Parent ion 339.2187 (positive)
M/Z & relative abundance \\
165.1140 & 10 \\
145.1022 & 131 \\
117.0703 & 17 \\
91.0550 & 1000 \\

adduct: [M+H]+
formula: C20H26N4O
fragments: 145.1022 C11H13+; 91.0550 C7H7+
diagnostic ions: 91.0550 = benzyl/tropylium
smiles: Cn1cc(N2CCN(C(=O)C3(Cc4ccccc4)CCC3)CC2)cn1
name: 1-(1-benzylcyclobutanecarbonyl)-4-(1-methyl-1H-pyrazol-4-yl)piperazine
instrument: Bruker timsTOF Pro 2
collision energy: 40 eV
ccs: 180.5
